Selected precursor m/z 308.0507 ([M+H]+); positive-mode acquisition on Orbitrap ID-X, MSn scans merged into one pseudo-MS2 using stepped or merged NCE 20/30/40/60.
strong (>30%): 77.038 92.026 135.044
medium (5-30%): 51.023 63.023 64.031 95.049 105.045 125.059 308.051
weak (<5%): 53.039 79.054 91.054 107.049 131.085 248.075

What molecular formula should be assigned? C15H14ClNO2S
For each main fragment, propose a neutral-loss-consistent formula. 135.044 C8H7O2+; 95.049 C6H7O+; 77.038 C6H5+; 64.031 C5H4+; 63.023 C5H3+
Which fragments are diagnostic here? 135.044 = methylenedioxybenzyl or methoxybenzoyl, 77.038 = phenyl
Determine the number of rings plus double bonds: 9
Deduced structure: COc1ccc(C(=O)N2CCc3sc(Cl)cc3C2)cc1
